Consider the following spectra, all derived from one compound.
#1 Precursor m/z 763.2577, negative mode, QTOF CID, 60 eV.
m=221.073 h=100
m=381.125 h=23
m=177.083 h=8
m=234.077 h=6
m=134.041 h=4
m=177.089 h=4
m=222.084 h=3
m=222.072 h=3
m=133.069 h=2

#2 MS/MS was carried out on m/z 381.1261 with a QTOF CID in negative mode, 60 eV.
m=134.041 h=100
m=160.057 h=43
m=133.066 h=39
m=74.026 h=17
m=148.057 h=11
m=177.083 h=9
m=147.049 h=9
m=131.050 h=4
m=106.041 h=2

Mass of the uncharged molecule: 382.1325 from 763.2577 as [2M-H]-, 382.1334 from 381.1261 as [M-H]-.
{"formula": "C21H19FN2O4", "fragments": "from the [2M-H]- precursor, 381.125 C21H18FN2O4-; 234.077 C12H12NO4-; 221.073 C11H10FN2O2-; 177.083 C10H10FN2-; 134.041 C8H5FN-", "smiles": "c1(F)ccc2c(CC(NC(=O)C3CCOc4ccccc43)C(=O)O)c[nH]c2c1", "name": "2-[(3,4-dihydro-2H-1-benzopyran-4-yl)formamido]-3-(6-fluoro-1H-indol-3-yl)propanoic acid"}
